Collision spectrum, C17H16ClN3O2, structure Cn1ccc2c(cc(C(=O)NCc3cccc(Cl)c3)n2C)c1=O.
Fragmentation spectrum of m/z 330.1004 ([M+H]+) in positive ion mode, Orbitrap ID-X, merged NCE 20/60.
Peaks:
122.0597:16;125.0149:20 C7H6Cl+;148.0629:7;161.0708:5 C9H9N2O+;162.0786:8;163.0864:38 C9H11N2O+;330.1001:100 C17H17ClN3O2+
